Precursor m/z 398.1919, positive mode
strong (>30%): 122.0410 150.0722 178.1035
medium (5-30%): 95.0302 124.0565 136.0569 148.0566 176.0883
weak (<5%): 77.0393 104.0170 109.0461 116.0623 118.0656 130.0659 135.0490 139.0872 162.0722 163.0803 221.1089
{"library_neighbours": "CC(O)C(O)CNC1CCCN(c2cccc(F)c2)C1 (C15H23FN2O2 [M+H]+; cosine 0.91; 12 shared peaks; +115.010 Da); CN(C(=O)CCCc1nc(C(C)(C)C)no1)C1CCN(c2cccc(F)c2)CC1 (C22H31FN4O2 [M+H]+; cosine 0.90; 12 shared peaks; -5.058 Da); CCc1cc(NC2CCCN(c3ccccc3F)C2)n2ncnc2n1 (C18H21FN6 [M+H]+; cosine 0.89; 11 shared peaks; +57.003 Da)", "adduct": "[M+H]+", "formula": "C19H28FN3O3S", "smiles": "CC1(C)CCN(C(=O)NC2CCCN(c3ccccc3F)C2)CCS1(=O)=O", "name": "N-[1-(2-fluorophenyl)piperidin-3-yl]-7,7-dimethyl-1,1-dioxo-1lambda6,4-thiazepane-4-carboxamide", "instrument": "Bruker timsTOF Pro 2", "collision_energy": "60 eV", "ccs": "192.2"}
